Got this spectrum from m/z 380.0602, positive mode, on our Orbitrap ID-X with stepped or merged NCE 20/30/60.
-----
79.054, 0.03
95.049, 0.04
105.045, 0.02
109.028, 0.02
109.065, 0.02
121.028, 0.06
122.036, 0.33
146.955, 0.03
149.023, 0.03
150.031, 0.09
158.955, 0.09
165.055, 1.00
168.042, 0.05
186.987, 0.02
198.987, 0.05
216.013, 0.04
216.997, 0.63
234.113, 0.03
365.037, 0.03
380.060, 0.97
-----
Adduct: [M+H]+
Formula: C16H18BrN3O3
Fragments: 165.055 C9H9O3+; 158.955 C4H4BrN2+; 150.031 C8H6O3+; 122.036 C7H6O2+; 121.028 C7H5O2+
Smiles: COc1cccc(C(=O)N2CC(Cn3cc(Br)cn3)C2)c1OC
